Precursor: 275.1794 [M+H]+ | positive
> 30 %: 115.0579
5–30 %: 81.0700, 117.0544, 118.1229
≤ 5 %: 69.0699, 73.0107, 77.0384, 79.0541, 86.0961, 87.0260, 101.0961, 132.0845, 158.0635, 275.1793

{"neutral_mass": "274.1715", "candidate_formulas": "C13H23F5 (+0.5 ppm), C11H20F2N6 (+1.4 ppm), C13H26N2O2S (+2.3 ppm), C15H24F2O2 (-8.4 ppm), C14H27O3P (+8.5 ppm); 9 CHNOPSFCl formulas within 10 ppm", "formula": "C13H26N2O2S", "fragments": "118.1229 C6H16NO+; 115.0579 C6H11S+; 81.0700 C6H9+", "groups": "methoxy, urea, thioether", "smiles": "COCC(NC(=O)NCC1(C)CCCS1)C(C)C", "instrument": "Bruker timsTOF Pro 2", "collision_energy": "stepped 20/40/60 eV", "ccs": "163.4"}
